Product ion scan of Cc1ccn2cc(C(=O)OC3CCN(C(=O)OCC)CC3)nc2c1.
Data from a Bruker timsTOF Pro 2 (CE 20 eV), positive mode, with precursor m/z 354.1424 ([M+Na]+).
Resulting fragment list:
(155.055,5)
(155.060,11) = C10H7N2+
(199.049,100) = C11H7N2O2+
(227.077,2)
(264.102,3)
(264.112,7)
(310.149,2)
(354.143,84) = C17H21N3NaO4+
Ion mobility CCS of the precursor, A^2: 180.3
